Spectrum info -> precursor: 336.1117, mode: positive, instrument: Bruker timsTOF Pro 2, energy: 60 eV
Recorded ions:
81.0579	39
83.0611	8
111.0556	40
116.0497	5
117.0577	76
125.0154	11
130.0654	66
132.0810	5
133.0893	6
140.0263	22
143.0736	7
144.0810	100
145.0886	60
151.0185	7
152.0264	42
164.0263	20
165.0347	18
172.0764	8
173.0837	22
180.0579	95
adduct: [M+H]+
neutral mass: 335.1037
formula: C16H18ClN3O3
rdbe: 9
groups: amide; benzene ring; aryl chloride
smiles: CCc1noc(COCC(=O)N2CCCc3cccc(Cl)c32)n1
